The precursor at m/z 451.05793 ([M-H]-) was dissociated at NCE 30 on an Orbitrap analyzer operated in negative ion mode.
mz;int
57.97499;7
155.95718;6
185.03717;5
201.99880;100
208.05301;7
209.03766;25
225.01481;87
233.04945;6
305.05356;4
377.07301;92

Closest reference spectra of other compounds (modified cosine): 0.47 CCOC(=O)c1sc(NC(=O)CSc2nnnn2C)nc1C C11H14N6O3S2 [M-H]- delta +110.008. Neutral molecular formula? C18H20N4O4S3. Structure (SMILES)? CCOC(=O)Cc1csc(NC(=O)CSc2nc3sc(C)c(C)c3c(=O)n2C)n1.
